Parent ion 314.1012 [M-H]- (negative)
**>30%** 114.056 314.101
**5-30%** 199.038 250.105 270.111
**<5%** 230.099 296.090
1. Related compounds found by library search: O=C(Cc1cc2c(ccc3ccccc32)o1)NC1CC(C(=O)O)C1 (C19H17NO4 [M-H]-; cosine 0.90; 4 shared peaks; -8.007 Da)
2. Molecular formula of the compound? C15H16F3NO3
3. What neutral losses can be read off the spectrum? CO2 (carbon dioxide) to 270.111
4. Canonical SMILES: O=C(O)C1CCCN1C(=O)CCc1ccc(C(F)(F)F)cc1
5. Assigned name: (2R)-1-{3-[4-(trifluoromethyl)phenyl]propanoyl}pyrrolidine-2-carboxylic acid
6. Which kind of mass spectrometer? Bruker timsTOF Pro 2
7. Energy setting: 20 eV
8. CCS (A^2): 170.9
